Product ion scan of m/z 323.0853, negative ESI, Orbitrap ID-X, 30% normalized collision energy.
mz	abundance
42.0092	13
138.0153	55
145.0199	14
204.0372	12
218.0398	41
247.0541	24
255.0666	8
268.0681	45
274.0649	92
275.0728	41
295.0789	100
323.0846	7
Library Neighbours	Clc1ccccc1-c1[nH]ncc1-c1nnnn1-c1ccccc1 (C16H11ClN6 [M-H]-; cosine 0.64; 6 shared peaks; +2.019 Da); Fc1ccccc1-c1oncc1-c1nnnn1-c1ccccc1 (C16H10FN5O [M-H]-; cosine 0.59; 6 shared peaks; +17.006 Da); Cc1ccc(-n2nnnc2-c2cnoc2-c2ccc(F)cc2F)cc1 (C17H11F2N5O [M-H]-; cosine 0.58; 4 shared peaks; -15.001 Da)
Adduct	[M-H]-
Formula	C16H10F2N6
Smiles	Fc1cc(F)cc(-c2[nH]ncc2-c2nnnn2-c2ccccc2)c1
